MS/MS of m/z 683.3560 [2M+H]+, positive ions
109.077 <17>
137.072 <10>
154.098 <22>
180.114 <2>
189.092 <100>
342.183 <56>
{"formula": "C19H23N3O3", "precursor_ion": "C38H47N6O6+", "fragments": "342.183 C19H24N3O3+, 189.092 C12H13O2+, 154.098 C7H12N3O+, 137.072 C7H9N2O+, 109.077 C6H9N2+", "smiles": "COc1ccc2oc(C(C)NC(=O)Cc3c(C)n[nH]c3C)c(C)c2c1", "name": "2-(3,5-dimethyl-1H-pyrazol-4-yl)-N-[1-(5-methoxy-3-methyl-1-benzofuran-2-yl)ethyl]acetamide", "instrument": "Bruker timsTOF Pro 2", "collision_energy": "60 eV", "ccs": "251.7"}
